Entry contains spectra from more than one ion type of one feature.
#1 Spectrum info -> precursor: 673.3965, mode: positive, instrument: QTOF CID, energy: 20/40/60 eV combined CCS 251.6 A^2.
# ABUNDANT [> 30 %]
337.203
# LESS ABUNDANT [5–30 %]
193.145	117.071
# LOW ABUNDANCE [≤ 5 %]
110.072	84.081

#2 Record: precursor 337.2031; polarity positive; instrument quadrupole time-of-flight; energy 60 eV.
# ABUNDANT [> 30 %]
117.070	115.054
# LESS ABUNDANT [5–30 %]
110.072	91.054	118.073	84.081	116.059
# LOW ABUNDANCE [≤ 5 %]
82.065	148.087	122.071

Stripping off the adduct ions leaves 336.1946 from 673.3965 as [2M+H]+; 336.1958 from 337.2031 as [M+H]+.
formula: C20H24N4O
fragments: from the [M+H]+ precursor, 117.070 C9H9+, 115.054 C9H7+, 110.072 C5H8N3+, 91.054 C7H7+, 84.081 C5H10N+
smiles: c1(NC2CCN(C(=O)C3CCc4ccccc43)CC2)ccc(C)nn1
